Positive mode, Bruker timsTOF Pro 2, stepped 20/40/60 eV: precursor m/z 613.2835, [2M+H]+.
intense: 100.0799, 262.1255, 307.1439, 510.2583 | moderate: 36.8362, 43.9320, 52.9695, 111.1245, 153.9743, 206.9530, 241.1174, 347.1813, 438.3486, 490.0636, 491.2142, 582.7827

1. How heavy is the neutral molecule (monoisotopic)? 306.1380
2. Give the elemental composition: C16H19FN2O3
3. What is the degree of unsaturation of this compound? 8
